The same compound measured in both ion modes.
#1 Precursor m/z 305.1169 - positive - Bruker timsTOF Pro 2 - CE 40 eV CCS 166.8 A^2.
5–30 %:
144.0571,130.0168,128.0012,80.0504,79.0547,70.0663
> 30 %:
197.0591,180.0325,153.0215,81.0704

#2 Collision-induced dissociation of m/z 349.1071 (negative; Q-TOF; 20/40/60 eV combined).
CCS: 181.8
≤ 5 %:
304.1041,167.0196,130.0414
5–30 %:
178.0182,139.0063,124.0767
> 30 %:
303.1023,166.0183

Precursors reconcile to 304.1096 from 305.1169 as [M+H]+, 304.1089 from 349.1071 as [M+HCOO]-.
What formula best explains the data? C15H17ClN4O. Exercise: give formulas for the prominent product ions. from the [M+H]+ precursor, 197.0591 C8H10ClN4+, 180.0325 C8H7ClN3+, 81.0704 C6H9+, 80.0504 C5H6N+, 79.0547 C6H7+. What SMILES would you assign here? O=C(NCCc1cnc2c(Cl)cnn2c1)C1CC=CCC1. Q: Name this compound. N-(2-{3-chloropyrazolo[1,5-a]pyrimidin-6-yl}ethyl)cyclohex-3-ene-1-carboxamide.
